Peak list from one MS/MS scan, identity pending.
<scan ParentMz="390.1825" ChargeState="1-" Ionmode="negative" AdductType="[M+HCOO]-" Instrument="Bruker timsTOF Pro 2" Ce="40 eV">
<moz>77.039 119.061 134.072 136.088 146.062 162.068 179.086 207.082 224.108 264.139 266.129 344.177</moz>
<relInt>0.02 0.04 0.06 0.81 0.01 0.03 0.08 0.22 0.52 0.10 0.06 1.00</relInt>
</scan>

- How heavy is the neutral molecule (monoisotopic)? 345.1841
- Which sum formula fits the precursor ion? C23H24N3O3-
- Fragment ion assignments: 344.177 C22H22N3O-; 266.129 C16H16N3O-; 264.139 C18H18NO-; 224.108 C15H14NO-; 207.082 C15H11O-; 179.086 C14H11-; 136.088 C7H10N3-; 134.072 C7H8N3-
- Which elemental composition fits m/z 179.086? C14H11-
- Which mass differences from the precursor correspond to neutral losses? CH2O2 (formic acid from the adduct) to 344.177
- What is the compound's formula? C22H23N3O
- How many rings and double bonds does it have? 13
- Substructures: amide, benzene ring, imidazole
- Deduced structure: O=C(CC(c1ccccc1)c1ccccc1)NC1CCc2nccn2C1
